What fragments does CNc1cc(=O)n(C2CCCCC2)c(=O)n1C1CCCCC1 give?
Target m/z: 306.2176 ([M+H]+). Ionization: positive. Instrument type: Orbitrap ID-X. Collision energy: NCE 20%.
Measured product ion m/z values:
91.054 74
126.091 318
142.061 877 C5H8N3O2+
165.054 41
224.139 999 C11H18N3O2+
306.217 825 C17H28N3O2+
